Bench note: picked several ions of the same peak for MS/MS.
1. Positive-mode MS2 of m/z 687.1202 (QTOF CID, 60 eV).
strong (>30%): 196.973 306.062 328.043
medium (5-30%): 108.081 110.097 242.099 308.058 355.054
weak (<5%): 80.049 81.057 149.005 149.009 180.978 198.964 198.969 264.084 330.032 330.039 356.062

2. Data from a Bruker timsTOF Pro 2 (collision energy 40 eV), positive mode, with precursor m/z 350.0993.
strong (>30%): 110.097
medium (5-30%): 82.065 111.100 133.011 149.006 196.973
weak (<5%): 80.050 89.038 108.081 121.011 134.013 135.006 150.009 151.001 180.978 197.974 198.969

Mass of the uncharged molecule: 332.0655 from 687.1202 as [2M+Na]+, 332.0655 from 350.0993 as [M+NH4]+.
Write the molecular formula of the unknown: C16H16N2O2S2. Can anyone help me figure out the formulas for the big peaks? from the [M+NH4]+ precursor, 196.973 C8H5O2S2+; 133.011 C8H5S+; 110.097 C7H12N+; 108.081 C7H10N+; 82.065 C5H8N+. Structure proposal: N#CC1(N(C2CC2)S(=O)(=O)c2csc3ccccc23)CCC1.
